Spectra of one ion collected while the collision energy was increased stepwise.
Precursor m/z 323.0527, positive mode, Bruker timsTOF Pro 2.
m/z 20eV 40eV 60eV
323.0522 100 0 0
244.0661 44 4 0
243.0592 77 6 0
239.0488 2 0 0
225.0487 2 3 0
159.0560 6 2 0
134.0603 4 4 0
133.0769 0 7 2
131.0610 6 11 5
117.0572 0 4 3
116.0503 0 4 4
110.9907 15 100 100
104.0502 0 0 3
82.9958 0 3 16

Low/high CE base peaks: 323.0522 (C14H15N2O3S2+) / 110.9907 (C5H3OS+).
1. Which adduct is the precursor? [M+H]+
2. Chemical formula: C14H14N2O3S2
3. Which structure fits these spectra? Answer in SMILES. C1Cc2c(NC(=O)c3ccsc3)cccc2N1S(C)(=O)=O
